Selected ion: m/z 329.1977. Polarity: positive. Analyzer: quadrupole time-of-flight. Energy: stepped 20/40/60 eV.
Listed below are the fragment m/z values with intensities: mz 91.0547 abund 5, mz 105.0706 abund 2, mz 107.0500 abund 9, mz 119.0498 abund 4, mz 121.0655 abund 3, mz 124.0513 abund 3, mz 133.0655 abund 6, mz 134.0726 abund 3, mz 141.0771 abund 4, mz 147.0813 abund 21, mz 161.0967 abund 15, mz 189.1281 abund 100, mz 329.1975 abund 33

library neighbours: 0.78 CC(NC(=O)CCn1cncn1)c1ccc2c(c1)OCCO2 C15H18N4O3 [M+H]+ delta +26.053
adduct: [M+H]+
candidate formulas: C10H26ClFN8O (+0.6 ppm), C18H24N4O2 (+1.5 ppm), C10H28N6O4S (+3.5 ppm), C11H29FN6S2 (+7.6 ppm); 30 CHNOPSFCl formulas within 10 ppm
formula: C18H24N4O2
diagnostic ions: 91.0547 = benzyl/tropylium
smiles: CCC(NC(=O)CCn1cncn1)c1ccc2c(c1)CC(C)(C)O2
